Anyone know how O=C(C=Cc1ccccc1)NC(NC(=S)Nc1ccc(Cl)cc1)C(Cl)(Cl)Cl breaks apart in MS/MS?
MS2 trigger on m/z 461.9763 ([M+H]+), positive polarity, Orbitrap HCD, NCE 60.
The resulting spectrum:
187.009:3|169.983:10|148.076:4|145.932:2|131.049:100
128.026:8|103.054:58|95.049:2
